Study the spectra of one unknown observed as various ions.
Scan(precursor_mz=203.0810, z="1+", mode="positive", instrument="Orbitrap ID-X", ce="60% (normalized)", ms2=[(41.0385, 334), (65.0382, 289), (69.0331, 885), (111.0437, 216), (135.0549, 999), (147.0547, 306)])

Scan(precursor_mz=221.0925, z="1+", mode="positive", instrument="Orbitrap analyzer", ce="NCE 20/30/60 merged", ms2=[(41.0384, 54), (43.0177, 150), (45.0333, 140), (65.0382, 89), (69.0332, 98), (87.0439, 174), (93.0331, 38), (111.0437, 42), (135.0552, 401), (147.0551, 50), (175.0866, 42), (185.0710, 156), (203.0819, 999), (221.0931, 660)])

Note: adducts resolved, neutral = 220.0843 from 203.0810 as [M+H-H2O]+, 220.0852 from 221.0925 as [M+H]+.
- What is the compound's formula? C11H12N2O3
- Assign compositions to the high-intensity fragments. from the [M+H]+ precursor, 203.0819 C11H11N2O2+; 185.0710 C11H9N2O+; 135.0552 C7H7N2O+; 87.0439 C4H7O2+; 43.0177 C2H3O+
- Structure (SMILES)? O=C(O)CCCNc1nc2ccccc2o1
